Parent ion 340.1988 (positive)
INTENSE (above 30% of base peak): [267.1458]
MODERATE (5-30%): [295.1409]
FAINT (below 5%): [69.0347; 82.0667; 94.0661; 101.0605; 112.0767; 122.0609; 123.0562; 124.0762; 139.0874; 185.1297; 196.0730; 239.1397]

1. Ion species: [M+H]+
2. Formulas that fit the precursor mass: C8H22F5N9 (-0.9 ppm), C15H25N5O4 (+2.6 ppm), C14H30ClN3O4 (-2.8 ppm), C10H26ClN9O2 (+5.1 ppm); 26 CHNOPSFCl formulas within 10 ppm
3. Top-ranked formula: C15H25N5O4
4. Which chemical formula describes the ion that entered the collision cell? C15H26N5O4+
5. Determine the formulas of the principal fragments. 295.1409 C13H19N4O4+; 267.1458 C12H19N4O3+; 196.0730 C8H10N3O3+; 112.0767 C6H10NO+
6. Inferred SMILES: N(C(=O)c1cn(C2COCC2OC)nn1)C(C(=O)NCC)C(C)C
7. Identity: (2S)-N-ethyl-2-({1-[(3R,4S)-4-methoxyoxolan-3-yl]-1H-1,2,3-triazol-4-yl}formamido)-3-methylbutanamide
8. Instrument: Bruker timsTOF Pro 2
9. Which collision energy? 20/40/60 eV combined
10. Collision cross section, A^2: 186.4
